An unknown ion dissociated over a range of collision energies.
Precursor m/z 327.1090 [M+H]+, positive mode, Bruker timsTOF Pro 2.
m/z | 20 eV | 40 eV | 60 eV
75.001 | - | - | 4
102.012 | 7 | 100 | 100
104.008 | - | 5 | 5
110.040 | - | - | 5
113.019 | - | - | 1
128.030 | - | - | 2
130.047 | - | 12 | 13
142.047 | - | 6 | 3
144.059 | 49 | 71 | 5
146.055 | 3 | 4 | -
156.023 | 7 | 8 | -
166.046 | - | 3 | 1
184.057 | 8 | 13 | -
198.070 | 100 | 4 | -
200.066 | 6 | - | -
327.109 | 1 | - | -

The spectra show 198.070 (C8H12N3OS+) as the strongest signal at low energy, with 102.012 (C2H4N3S+) taking its place at high energy.
Q: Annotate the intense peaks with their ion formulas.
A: 198.070 C8H12N3OS+, 184.057 C9H8F2NO+, 144.059 C5H10N3S+, 130.047 C6H6F2N+, 102.012 C2H4N3S+
Q: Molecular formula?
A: C14H16F2N4OS
Q: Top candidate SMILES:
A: CC(C)n1cnnc1SCCC(=O)Nc1cc(F)cc(F)c1
